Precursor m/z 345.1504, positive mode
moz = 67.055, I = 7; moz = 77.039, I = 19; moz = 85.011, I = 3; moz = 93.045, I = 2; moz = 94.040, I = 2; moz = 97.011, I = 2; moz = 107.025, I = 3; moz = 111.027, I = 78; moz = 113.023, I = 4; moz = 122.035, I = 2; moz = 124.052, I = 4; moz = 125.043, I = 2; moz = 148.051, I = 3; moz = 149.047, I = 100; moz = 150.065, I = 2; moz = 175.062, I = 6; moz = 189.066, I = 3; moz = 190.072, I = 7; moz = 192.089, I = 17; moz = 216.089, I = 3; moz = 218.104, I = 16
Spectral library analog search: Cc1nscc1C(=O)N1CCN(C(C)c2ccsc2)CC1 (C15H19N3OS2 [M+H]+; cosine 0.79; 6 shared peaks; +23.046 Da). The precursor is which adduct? [M+H]+. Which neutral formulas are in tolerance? C18H23F3OS (+2.8 ppm), C16H20N6OS (+3.5 ppm), C15H27F3OS2 (-7.0 ppm); 68 CHNOPSFCl formulas within 10 ppm. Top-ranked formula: C16H20N6OS. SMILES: Cn1ncc2c(=O)[nH]c(N3CCN(CCc4cccs4)CC3)nc21. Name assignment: 1-methyl-6-{4-[2-(thiophen-2-yl)ethyl]piperazin-1-yl}-1H,4H,5H-pyrazolo[3,4-d]pyrimidin-4-one. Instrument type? Bruker timsTOF Pro 2. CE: 60 eV. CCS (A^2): 184.3.
